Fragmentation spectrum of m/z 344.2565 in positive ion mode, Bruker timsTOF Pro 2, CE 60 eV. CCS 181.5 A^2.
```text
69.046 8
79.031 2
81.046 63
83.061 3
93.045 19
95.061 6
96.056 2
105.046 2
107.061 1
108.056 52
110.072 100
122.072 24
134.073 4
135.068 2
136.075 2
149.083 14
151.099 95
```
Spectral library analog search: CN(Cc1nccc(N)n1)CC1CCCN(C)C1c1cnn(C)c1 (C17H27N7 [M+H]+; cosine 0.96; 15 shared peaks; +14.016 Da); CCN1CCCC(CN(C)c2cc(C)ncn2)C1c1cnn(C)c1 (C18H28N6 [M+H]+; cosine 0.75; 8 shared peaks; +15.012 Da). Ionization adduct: [M+H]+. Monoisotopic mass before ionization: 343.2484. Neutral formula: C18H29N7. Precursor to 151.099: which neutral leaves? C11H19N3. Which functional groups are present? tertiary amine, piperidine, pyrazole, pyrimidine. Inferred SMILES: CCN1CCCC(CN(C)Cc2nccc(N)n2)C1c1cnn(C)c1.
